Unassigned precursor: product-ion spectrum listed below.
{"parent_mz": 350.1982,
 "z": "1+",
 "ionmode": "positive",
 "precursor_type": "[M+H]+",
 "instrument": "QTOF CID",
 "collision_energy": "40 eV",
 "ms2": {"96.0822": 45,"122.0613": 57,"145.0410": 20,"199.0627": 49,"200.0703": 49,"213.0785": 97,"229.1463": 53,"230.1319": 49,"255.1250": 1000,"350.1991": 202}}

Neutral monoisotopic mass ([M+H]+): 350.1982 - 1.0073 = 349.1909 Da
Of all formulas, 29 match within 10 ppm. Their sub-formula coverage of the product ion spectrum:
C12H25ClFN9 +1.1 ppm, 100%
C20H23N5O +1.9 ppm, 100%
C18H28N3O2P -2.8 ppm, 100%
C19H27NO5 +5.7 ppm, 95%
Tie-break: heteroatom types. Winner C20H23N5O (+1.9 ppm, RDBE 12); runner-up C12H25ClFN9 needs more element kinds.
Peak-by-peak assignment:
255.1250 C14H15N4O+, loss of C6H9N
229.1463 C13H17N4+, loss of C7H7NO
213.0785 C11H9N4O+, loss of C9H15N
200.0703 C10H8N4O+, loss of C10H16N
199.0627 C10H7N4O+, loss of C10H17N
122.0613 C7H8NO+, loss of C13H16N4
96.0822 C6H10N+, loss of C14H14N4O
For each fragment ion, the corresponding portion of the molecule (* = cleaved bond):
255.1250 *C(=O)Nc1ccc(-c2nnc3n2CCCCC3)cc1
229.1463 *Nc1ccc(-c2nnc3n2CCCCC3)cc1
122.0613 *C(=O)c1c(C)ccn1C
96.0822 *c1c(C)ccn1C
Taken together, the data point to 1,3-dimethyl-N-(4-{5H,6H,7H,8H,9H-[1,2,4]triazolo[4,3-a]azepin-3-yl}phenyl)-1H-pyrrole-2-carboxamide (C20H23N5O; Cc1ccn(C)c1C(=O)Nc1ccc(-c2nnc3n2CCCCC3)cc1).
